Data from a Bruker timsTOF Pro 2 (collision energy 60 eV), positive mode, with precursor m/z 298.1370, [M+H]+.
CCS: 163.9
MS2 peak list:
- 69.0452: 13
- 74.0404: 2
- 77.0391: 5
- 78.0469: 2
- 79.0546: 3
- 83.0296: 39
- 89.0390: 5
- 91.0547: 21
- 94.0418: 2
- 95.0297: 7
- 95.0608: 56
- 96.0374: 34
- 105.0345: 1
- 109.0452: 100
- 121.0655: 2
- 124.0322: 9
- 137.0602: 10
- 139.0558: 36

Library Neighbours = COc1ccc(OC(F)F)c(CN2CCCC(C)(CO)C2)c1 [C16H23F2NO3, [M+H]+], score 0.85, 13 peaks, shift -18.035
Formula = C14H17F2N3O2
Fragments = 139.0558 C8H8FO+, 109.0452 C7H6F+, 95.0608 C5H7N2+, 91.0547 C7H7+, 69.0452 C3H5N2+
Groups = methoxy; secondary amine; benzene ring; imidazole
Smiles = COc1ccc(OC(F)F)c(CNC(C)c2ncc[nH]2)c1
